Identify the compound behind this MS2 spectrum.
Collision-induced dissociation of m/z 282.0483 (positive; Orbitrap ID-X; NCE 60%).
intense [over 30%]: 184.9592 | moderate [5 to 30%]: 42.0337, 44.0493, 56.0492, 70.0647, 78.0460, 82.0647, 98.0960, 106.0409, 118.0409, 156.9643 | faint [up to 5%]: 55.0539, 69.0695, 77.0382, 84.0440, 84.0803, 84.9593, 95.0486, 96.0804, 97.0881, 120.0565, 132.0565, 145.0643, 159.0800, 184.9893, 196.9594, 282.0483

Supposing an [M+H]+ ion, M works out to 282.0483 - 1.0073 = 281.0410 Da.
The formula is C13H16BrNO (-1.8 ppm, RDBE 6).
Fragment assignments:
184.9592 C7H6BrO+, loss of C6H11N
98.0960 C6H12N+, loss of C7H5BrO
78.0460 C6H6+, loss of C7H11BrNO
70.0647 C4H8N+, loss of C9H9BrO
56.0492 C3H6N+, loss of C10H11BrO
Q: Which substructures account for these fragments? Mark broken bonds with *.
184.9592 *Cc1cc(Br)ccc1O*
98.0960 *CC1(*)CCNCC1
70.0647 *CCNCC*
Annotation: Brc1ccc2c(c1)CCC1(CCNCC1)O2, C13H16BrNO
